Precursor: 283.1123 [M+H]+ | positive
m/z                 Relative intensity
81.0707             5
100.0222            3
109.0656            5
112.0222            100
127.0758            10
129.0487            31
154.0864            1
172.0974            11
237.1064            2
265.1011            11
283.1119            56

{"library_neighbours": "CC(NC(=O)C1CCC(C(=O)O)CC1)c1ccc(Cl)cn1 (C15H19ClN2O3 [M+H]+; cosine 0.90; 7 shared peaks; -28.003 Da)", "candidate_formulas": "C10H16F6O2 (-1.5 ppm), C13H18N2O3S (+4.3 ppm), C9H18N2O8 (-4.6 ppm), C13H18F4S (-5.4 ppm); 31 CHNOPSFCl formulas within 10 ppm", "formula": "C13H18N2O3S", "neutral_losses": "H2O (water) to 265.1011", "smiles": "O=C(O)C1CCC(C(=O)NCCc2nccs2)CC1", "instrument": "Bruker timsTOF Pro 2", "collision_energy": "20 eV", "ccs": "169.9"}
